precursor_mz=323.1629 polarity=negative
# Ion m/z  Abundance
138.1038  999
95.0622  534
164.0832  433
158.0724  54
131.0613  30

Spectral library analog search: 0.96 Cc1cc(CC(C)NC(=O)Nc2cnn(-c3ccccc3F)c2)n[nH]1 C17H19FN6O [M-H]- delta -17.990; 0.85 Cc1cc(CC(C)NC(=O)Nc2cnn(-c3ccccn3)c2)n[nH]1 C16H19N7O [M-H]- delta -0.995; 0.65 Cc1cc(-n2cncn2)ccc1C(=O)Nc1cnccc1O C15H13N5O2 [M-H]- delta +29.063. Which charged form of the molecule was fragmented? [M-H]-. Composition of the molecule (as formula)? C17H20N6O. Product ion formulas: 164.0832 C8H10N3O-, 138.1038 C7H12N3-, 95.0622 C5H7N2-. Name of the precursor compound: 3-[1-(5-methyl-1H-pyrazol-3-yl)propan-2-yl]-1-(1-phenyl-1H-pyrazol-4-yl)urea. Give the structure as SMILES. c1cccc(-n2cc(NC(=O)NC(C)Cc3cc(C)[nH]n3)cn2)c1. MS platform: Bruker timsTOF Pro 2. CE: 20/40/60 eV combined. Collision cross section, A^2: 181.1.
